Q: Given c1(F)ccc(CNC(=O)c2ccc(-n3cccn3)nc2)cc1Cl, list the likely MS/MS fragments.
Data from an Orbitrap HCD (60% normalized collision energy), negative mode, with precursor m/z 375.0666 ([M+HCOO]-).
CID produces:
strong (>30%): 67.0296 144.0560
medium (5-30%): 44.9977 117.0453
weak (<5%): 41.9981 94.0293 128.0136 128.9906 138.0353 148.0199
